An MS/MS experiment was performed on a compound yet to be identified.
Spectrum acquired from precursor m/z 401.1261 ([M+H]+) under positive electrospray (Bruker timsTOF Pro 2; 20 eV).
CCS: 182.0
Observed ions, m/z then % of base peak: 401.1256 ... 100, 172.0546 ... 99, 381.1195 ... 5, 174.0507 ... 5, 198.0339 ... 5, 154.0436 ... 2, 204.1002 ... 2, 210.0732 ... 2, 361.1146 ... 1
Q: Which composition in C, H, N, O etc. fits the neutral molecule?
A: C17H19F3N4O2S
Q: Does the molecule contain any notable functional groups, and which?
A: urea, benzene ring, trifluoromethyl
Q: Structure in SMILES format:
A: CC(CNC(=O)Nc1nnc(C2CCCO2)s1)c1ccc(C(F)(F)F)cc1
